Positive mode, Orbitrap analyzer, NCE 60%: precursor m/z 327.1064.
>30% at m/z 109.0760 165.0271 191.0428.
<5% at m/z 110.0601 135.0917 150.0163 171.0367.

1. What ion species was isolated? [M+H]+
2. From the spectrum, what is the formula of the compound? C14H13F3N4O2
3. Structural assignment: Cc1ccc(NC(=O)C(C)n2nc(C(F)(F)F)ccc2=O)nc1
